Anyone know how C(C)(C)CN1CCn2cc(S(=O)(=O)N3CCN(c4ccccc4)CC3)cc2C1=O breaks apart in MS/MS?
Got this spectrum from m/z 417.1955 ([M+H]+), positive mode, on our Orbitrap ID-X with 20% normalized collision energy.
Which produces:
# MZ	Relative intensity	ion
120.0806	0.06	C8H10N+
161.1071	0.25	C10H13N2+
162.1149	0.47	C10H14N2+
225.0691	0.04	C10H13N2O2S+
255.0798	0.03	C11H15N2O3S+
417.1946	1.00	C21H29N4O3S+
